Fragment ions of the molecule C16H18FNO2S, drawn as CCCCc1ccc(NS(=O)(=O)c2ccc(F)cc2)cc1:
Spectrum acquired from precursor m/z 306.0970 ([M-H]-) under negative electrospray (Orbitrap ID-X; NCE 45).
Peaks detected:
95.0303 ... 0.04 C6H4F-
111.0251 ... 0.04
147.1054 ... 0.10 C10H13N-
148.1132 ... 0.37 C10H14N-
158.9921 ... 1.00 C6H4FO2S-
199.0800 ... 0.09
242.1346 ... 0.13
263.0414 ... 0.19
306.0960 ... 0.41 C16H17FNO2S-
